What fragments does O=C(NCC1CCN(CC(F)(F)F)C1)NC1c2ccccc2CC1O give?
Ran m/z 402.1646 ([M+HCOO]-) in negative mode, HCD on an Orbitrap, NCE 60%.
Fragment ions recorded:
strong (>30%): 44.998
medium (5-30%): 130.066 [C9H8N-]
weak (<5%): 148.076 [C9H10NO-] 41.998 [CNO-]
